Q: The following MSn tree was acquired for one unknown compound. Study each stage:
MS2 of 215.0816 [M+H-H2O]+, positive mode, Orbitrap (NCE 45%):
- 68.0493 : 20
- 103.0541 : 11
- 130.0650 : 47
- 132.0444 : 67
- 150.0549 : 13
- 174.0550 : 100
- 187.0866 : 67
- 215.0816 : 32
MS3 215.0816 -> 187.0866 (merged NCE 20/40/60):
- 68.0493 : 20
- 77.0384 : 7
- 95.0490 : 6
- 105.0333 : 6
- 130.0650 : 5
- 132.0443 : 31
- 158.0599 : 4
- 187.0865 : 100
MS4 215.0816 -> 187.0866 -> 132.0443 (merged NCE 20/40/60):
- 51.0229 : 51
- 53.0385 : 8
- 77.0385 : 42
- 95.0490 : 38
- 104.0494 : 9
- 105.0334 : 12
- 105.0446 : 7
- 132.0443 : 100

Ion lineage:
C12H11N2O2+ -(CO)-> C11H11N2O+ -(C3H5N)-> C8H6NO+
1. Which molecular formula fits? C12H12N2O3
2. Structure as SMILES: Cn1c(CCC(=O)O)nc2ccccc2c1=O
